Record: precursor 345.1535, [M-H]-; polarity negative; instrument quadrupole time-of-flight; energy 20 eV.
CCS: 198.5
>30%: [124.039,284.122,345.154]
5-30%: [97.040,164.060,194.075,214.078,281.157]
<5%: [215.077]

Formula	C15H21F3N4O2
Smiles	FC(F)(F)CN1CCCN(C(=O)Nc2c(C)noc2C2CC2)CC1
Name	N-(5-cyclopropyl-3-methyl-1,2-oxazol-4-yl)-4-(2,2,2-trifluoroethyl)-1,4-diazepane-1-carboxamide
